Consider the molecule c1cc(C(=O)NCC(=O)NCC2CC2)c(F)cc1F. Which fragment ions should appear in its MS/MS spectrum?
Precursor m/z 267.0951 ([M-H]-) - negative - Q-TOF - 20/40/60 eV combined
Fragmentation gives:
- over 30%: 153.0669 93.0150 113.0217
- 5 to 30%: 150.0361 73.0084 125.0721 247.0894
- up to 5%: 267.0943 192.0346
